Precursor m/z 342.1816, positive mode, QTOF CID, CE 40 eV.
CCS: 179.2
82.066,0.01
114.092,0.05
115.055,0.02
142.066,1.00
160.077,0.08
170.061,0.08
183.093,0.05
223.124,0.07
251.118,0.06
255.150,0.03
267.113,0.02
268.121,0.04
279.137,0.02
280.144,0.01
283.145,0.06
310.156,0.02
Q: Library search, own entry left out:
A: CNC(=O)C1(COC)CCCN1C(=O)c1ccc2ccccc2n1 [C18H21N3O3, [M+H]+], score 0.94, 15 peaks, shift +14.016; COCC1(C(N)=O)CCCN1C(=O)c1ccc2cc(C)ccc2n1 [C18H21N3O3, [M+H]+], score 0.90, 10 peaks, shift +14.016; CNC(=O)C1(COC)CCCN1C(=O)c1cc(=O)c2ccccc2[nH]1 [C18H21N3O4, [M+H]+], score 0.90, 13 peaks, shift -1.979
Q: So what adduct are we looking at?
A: [M+H]+
Q: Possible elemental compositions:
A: C19H23N3O3 (+1.1 ppm), C16H24FN3O4 (-2.2 ppm), C14H32ClN3S2 (+5.0 ppm), C12H28FN5OS2 (+7.0 ppm), C11H24FN5O6 (+9.6 ppm); 42 CHNOPSFCl formulas within 10 ppm
Q: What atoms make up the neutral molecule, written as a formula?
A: C19H23N3O3
Q: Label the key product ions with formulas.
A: 223.124 C15H15N2+; 170.061 C11H8NO+; 142.066 C10H8N+
Q: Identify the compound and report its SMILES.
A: CNC(=O)C1(COC)CCCN1C(=O)c1ccc2cc(C)ccc2n1
